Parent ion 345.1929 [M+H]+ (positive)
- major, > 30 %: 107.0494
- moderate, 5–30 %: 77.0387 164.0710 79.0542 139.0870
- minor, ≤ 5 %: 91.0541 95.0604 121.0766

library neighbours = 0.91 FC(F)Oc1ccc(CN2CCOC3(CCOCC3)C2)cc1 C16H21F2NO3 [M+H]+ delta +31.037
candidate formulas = C17H32Cl2F2 (+2.1 ppm), C18H24N4O3 (+2.3 ppm), C15H28N4O3S (-7.5 ppm), C16H23F3N4O (+9.4 ppm); 41 CHNOPSFCl formulas within 10 ppm
formula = C18H24N4O3
rdbe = 9
groups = amide, tertiary amine, benzene ring, morpholine, pyrazole
smiles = Cc1cnn(CC2CN(Cc3cccc(OCC(N)=O)c3)CCO2)c1
name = 2-[3-({2-[(4-methyl-1H-pyrazol-1-yl)methyl]morpholin-4-yl}methyl)phenoxy]acetamide
instrument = Bruker timsTOF Pro 2
collision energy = 60 eV
ccs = 177.4
